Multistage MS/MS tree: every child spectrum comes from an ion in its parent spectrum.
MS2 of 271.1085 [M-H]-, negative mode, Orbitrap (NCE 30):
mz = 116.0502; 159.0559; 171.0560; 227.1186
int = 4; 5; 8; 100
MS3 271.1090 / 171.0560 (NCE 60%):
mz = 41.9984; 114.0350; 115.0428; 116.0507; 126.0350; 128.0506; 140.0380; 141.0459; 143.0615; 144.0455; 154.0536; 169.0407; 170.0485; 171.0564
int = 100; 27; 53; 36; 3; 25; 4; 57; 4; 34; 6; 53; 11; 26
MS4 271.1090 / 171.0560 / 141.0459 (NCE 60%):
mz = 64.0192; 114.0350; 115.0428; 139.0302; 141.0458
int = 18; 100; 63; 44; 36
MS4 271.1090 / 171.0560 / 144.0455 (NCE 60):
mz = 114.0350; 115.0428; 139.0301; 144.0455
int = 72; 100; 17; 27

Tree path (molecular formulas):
C15H15N2O3-, minus C5H8O2 gives C10H7N2O-, minus CH2O gives C9H5N2-
C15H15N2O3-, minus C5H8O2 gives C10H7N2O-, minus CHN gives C9H6NO-
1. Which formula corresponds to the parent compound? C15H16N2O3
2. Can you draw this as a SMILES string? O=C(O)CC1CCCN1C(=O)c1ccc2cc[nH]c2c1
